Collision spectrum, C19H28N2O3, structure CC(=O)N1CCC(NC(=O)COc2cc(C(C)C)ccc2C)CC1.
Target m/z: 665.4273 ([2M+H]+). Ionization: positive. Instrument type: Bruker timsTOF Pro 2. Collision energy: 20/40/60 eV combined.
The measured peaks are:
large (>30%): 333.218 [C19H29N2O3+]
medium (5-30%): 84.081 [C5H10N+]	126.093 [C7H12NO+]	291.209 [C17H27N2O2+]
